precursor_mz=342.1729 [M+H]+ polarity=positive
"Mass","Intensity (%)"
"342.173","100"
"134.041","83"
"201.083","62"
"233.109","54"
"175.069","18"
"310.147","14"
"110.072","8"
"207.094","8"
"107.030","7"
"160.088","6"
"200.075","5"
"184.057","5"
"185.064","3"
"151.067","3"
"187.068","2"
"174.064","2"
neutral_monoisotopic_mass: 341.1652. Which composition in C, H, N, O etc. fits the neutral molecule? C18H20FN5O. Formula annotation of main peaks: 310.147 C17H17FN5+, 233.109 C13H14FN2O+, 201.083 C12H10FN2+, 175.069 C10H8FN2+, 134.041 C8H5FN+. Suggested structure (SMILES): COC1CC(c2nc(C3CC3)n[nH]2)N(Cc2ccc(F)cc2C#N)C1. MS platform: Bruker timsTOF Pro 2. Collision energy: 20/40/60 eV combined. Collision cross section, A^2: 177.4.
